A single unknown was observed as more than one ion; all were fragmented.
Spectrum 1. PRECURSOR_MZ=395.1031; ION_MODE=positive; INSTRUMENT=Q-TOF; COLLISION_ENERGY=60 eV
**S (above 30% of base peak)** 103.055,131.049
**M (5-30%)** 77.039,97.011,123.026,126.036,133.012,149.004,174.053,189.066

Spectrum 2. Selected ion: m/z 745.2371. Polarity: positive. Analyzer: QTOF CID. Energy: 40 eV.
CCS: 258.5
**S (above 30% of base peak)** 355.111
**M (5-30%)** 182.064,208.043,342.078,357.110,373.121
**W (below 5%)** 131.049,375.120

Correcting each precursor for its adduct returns 372.1139 from 395.1031 as [M+Na]+; 372.1149 from 745.2371 as [2M+H]+.
Formula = C19H20N2O4S
Fragments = from the [2M+H]+ precursor, 355.111 C19H19N2O3S+, 208.043 C10H10NO2S+, 182.064 C9H12NOS+
Name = 4-(2-{[1-methyl-5-oxo-2-(thiophen-2-yl)pyrrolidin-3-yl]formamido}ethyl)benzoic acid
Smiles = CN1C(=O)CC(C(=O)NCCc2ccc(C(=O)O)cc2)C1c1cccs1
